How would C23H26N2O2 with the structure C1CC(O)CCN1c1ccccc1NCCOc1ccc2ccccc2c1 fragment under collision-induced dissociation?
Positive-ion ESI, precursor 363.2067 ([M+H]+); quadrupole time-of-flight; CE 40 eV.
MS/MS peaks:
119.0615 = 49.9 = C7H7N2+
132.0688 = 22.5 = C8H8N2+
133.0767 = 56.8 = C8H9N2+
145.0765 = 16.0 = C9H9N2+
146.0852 = 22.5 = C9H10N2+
147.0924 = 100.0 = C9H11N2+
161.1078 = 49.9 = C10H13N2+
173.1082 = 59.8 = C11H13N2+
175.1239 = 46.8 = C11H15N2+
187.1237 = 23.1 = C12H15N2+
192.1265 = 38.4 = C11H16N2O+
201.1392 = 28.3 = C13H17N2+
Collision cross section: 186.8
